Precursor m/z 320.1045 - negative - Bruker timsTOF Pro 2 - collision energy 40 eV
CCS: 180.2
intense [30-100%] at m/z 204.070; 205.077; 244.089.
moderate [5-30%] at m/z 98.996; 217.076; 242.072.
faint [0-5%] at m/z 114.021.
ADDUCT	[M-H]-
FORMULA	C18H15N3O3
SMILES	COC(=O)CNC(=O)c1cc(-c2ccncc2)nc2ccccc12
